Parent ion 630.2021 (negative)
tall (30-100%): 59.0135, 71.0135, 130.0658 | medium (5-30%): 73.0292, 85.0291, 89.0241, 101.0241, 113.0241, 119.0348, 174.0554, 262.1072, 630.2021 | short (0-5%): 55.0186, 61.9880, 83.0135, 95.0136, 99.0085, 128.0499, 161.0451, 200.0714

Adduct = [M-H]-
Neutral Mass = 631.2112
Candidate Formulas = C23H36ClF6N3O8 (-0.2 ppm), C26H35ClF5N3O7 (+1.6 ppm), C27H37NO16 (-2.9 ppm); 398 CHNOPSFCl formulas within 5 ppm
Formula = C27H37NO16
Fragments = 130.0658 C9H8N-; 71.0135 C3H3O2-; 59.0135 C2H3O2-
Rdbe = 10
Class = Indolyl carboxylic acids and derivatives
Smiles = O=C(O)Cc1cn(C2OCC(OC3OC(CO)C(O)C(O)C3O)C(O)C2OC2OC(CO)C(O)C(O)C2O)c2ccccc12
Instrument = Orbitrap ID-X
Collision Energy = merged NCE 20/45/60
